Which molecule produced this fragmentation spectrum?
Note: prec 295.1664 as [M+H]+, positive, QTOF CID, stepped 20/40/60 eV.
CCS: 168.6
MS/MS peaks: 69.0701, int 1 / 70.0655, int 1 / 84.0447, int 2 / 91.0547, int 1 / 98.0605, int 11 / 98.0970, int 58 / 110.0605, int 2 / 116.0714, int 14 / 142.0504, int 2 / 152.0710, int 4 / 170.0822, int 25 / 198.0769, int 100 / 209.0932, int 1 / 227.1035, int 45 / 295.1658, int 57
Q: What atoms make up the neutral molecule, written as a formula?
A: C15H22N2O4
Q: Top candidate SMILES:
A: O=C(O)C1CCN(C(=O)C2CC(=O)N(C3CCCC3)C2)C1
